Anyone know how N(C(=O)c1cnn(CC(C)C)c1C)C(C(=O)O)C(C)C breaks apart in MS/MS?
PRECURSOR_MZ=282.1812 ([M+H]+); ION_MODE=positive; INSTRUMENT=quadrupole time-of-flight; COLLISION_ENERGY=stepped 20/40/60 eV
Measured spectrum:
* 72.081 (6)
* 83.060 (8)
* 109.040 (62)
* 139.124 (2)
* 163.087 (2)
* 165.103 (4)
* 180.114 (15)
* 226.120 (25)
* 236.177 (7)
* 282.182 (100)
CCS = 173.3
